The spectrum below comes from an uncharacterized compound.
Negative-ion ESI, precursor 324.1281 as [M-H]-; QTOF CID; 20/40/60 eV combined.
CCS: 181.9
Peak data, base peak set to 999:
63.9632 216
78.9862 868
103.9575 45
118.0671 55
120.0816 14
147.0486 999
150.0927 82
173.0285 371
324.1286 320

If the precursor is [M-H]-, then M = 324.1281 + 1.0073 = 325.1354 Da.
Q: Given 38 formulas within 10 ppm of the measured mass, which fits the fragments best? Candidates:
C13H24FNO5S -1.7 ppm, 100%
C16H23NO4S +1.8 ppm, 100%
C10H24N5O3PS +5.0 ppm, 100%
Parsimony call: C16H23NO4S (+1.8 ppm, RDBE 6) beats C13H24FNO5S, which covers the fragments equally but needs more heteroatom kinds.
Candidate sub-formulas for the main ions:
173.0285 C7H9O3S-, loss of C9H13NO
150.0927 C9H12NO-, loss of C7H10O3S
147.0486 C6H11O2S-, loss of C10H11NO2
118.0671 C8H8N-, loss of C8H14O4S
103.9575 C2O3S-, loss of C14H22NO
78.9862 CH3O2S-, loss of C15H19NO2
63.9632 O2S-, loss of C16H22NO2
Annotated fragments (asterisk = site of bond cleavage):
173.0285 *C(=O)CS(=O)(=O)C1CCCC1
150.0927 *Nc1cccc(C(C)OC)c1
147.0486 *CS(=O)(=O)C1CCCC1
118.0671 *Nc1cccc(C(*)C)c1
In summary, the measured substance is COC(C)c1cccc(NC(=O)CS(=O)(=O)C2CCCC2)c1, of composition C16H23NO4S.
